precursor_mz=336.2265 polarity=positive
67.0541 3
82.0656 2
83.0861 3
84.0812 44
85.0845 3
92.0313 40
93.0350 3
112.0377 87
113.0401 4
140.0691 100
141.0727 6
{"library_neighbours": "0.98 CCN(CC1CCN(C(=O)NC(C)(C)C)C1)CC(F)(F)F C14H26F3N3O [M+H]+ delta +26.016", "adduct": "[M+H]+", "candidate_formulas": "C12H30N7O2P (-1.9 ppm), C16H28F3N3O (+2.3 ppm), C14H25N9O (+3.0 ppm), C15H30FN3O4 (-8.4 ppm), C16H34ClN3S (+9.0 ppm); 16 CHNOPSFCl formulas within 10 ppm", "formula": "C16H28F3N3O", "fragments": "140.0691 C5H9F3N+, 112.0377 C3H5F3N+, 92.0313 C3H4F2N+, 84.0812 C5H10N+", "smiles": "CCN(CC1CCN(C(=O)NC2CCCCC2)C1)CC(F)(F)F", "name": "N-cyclohexyl-3-{[ethyl(2,2,2-trifluoroethyl)amino]methyl}pyrrolidine-1-carboxamide", "instrument": "Bruker timsTOF Pro 2", "collision_energy": "60 eV", "ccs": "175.7"}
